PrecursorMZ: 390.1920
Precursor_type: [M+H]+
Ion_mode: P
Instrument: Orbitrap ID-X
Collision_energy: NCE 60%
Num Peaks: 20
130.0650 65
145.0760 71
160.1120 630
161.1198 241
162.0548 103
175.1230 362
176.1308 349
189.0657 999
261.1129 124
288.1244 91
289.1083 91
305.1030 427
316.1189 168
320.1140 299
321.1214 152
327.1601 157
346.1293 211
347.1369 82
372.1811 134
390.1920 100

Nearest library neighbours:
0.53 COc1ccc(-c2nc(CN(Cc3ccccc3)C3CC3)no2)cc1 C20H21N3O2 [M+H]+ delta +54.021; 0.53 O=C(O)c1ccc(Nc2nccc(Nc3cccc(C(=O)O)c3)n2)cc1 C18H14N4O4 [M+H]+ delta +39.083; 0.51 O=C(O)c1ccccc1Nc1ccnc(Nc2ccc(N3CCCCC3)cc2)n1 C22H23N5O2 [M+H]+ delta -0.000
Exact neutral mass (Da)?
389.1852
Which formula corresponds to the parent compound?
C22H23N5O2
Compute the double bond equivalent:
14
Structure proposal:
O=C(O)c1cccc(Nc2ccnc(Nc3ccc(N4CCCCC4)cc3)n2)c1
